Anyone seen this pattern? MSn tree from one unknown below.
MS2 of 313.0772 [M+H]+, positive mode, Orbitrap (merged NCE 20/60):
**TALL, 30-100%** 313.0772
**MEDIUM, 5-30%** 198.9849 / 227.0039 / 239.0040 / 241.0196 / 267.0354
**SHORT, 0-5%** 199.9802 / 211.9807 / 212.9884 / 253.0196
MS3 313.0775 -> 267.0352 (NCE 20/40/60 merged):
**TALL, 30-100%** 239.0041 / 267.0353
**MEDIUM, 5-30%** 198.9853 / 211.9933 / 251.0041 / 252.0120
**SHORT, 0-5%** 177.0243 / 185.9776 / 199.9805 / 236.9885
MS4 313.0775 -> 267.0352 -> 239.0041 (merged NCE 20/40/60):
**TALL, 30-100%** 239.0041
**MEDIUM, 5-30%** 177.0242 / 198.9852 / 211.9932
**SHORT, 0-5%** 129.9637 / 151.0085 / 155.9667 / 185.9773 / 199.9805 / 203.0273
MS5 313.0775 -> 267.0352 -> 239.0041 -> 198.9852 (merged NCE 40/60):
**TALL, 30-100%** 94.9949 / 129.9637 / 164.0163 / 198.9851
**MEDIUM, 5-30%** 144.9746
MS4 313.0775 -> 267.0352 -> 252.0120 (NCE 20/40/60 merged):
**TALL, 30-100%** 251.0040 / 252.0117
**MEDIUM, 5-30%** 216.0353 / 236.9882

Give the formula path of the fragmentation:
C14H18ClN2O2S+ -(C2H6O)-> C12H12ClN2OS+ -(C2H4)-> C10H8ClN2OS+ -(C2H2N)-> C8H6ClNOS+
C14H18ClN2O2S+ -(C2H6O)-> C12H12ClN2OS+ -(CH3)-> C11H9ClN2OS+
- Elemental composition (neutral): C14H17ClN2O2S
- Best-matching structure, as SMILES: COc1ccc(Cl)c2sc(N3CCCC(CO)C3)nc12
